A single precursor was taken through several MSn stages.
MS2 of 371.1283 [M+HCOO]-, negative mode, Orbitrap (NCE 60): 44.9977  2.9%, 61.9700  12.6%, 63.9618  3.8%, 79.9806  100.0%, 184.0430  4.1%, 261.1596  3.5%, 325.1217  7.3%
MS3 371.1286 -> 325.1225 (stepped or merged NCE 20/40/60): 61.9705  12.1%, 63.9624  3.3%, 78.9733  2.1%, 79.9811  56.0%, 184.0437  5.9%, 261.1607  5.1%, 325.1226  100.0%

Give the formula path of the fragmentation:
C16H23N2O6S- -(CH2O2)-> C15H21N2O4S-
1. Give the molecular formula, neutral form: C15H22N2O4S
2. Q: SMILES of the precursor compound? C1CCC(NC(=O)c2cc(C)c(C)c(S(N)(=O)=O)c2)CCO1
